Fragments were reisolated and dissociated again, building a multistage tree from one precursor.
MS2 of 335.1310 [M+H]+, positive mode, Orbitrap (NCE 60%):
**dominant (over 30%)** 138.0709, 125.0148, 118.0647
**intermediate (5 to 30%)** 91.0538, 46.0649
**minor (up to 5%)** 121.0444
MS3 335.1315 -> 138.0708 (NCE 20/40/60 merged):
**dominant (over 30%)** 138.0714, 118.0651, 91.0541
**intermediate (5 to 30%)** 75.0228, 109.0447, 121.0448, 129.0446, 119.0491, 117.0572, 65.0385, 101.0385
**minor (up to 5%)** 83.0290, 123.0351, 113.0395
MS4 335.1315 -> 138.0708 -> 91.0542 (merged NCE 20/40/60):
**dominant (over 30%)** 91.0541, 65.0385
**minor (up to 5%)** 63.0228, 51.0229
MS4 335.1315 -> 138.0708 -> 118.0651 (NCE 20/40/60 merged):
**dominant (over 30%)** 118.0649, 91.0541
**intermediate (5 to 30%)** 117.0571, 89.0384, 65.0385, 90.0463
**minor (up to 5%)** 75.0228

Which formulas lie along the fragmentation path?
C18H21ClFN2O+ -(C10H12ClNO)-> C8H9FN+ -(CH2FN)-> C7H7+
C18H21ClFN2O+ -(C10H12ClNO)-> C8H9FN+ -(FH)-> C8H8N+
FORMULA: C18H20ClFN2O
SMILES: c1(Cl)ccc(CC(=O)NCC(c2ccc(F)cc2)N(C)C)cc1
